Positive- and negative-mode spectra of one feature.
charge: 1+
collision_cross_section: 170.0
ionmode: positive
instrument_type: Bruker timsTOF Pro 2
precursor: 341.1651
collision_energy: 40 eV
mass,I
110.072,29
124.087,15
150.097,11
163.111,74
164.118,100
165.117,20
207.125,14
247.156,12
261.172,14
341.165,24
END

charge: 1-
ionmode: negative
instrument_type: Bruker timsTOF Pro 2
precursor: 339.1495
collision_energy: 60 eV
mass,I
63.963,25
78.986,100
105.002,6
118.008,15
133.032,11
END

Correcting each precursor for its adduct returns 340.1578 from 341.1651 as [M+H]+, 340.1568 from 339.1495 as [M-H]-.
{"formula": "C15H24N4O3S", "fragments": "from the [M-H]- precursor, 133.032 C5H9O2S-, 105.002 C3H5O2S-, 78.986 CH3O2S-, 63.963 O2S-", "smiles": "Cn1nccc1N1CCCC(NC(=O)C2(S(C)(=O)=O)CCC2)C1", "name": "1-methanesulfonyl-N-[1-(1-methyl-1H-pyrazol-5-yl)piperidin-3-yl]cyclobutane-1-carboxamide"}
